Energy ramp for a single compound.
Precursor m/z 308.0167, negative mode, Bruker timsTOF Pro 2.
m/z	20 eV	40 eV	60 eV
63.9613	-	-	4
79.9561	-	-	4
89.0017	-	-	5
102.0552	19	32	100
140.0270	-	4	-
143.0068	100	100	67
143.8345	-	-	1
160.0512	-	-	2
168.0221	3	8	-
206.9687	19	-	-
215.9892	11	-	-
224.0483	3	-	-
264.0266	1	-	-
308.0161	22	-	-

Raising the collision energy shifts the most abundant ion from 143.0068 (C7H5ClF-) to 102.0552 (C4H8NO2-).
Ion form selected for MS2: [M-H]-
Fragment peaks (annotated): 215.9892 C8H7ClNO2S-, 206.9687 C7H5ClFO2S-, 143.0068 C7H5ClF-, 102.0552 C4H8NO2-
Proposed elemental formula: C11H13ClFNO4S
Predicted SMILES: CC(C(=O)O)N(C)S(=O)(=O)Cc1c(F)cccc1Cl
